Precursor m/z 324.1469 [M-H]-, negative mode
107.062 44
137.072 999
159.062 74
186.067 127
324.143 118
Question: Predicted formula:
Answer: C17H19N5O2
Question: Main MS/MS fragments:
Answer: 186.067 C10H8N3O-; 137.072 C7H9N2O-; 107.062 C6H7N2-
Question: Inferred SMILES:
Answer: Cc1n[nH]c(C)c1C1COCCN1C(=O)c1cccc2cn[nH]c12
Question: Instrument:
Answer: Bruker timsTOF Pro 2
Question: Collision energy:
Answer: 20 eV
Question: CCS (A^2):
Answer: 179.4
